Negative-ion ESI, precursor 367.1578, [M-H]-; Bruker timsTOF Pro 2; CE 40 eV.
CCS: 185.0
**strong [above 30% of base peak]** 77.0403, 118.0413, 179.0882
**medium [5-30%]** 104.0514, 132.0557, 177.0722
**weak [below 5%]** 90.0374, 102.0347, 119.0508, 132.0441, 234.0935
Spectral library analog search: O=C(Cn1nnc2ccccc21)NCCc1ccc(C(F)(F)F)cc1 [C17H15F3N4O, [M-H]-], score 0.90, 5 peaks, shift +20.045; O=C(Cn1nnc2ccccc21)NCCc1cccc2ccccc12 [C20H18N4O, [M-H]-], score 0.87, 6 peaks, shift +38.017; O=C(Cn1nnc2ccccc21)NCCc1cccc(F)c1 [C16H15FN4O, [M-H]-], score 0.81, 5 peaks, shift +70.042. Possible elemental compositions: C20H21FN4O2 (+0.6 ppm), C18H26FN2O3P (-3.9 ppm), C12H20N10O4 (-5.0 ppm), C10H24F4N6O2S (+9.0 ppm); 71 CHNOPSFCl formulas within 10 ppm. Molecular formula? C20H21FN4O2. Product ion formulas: 179.0882 C11H12FO-, 177.0722 C11H10FO-, 132.0557 C7H6N3-, 118.0413 C6H4N3-. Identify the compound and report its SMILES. O=C(Cn1nnc2ccccc21)NCC1(c2cccc(F)c2)CCOCC1.
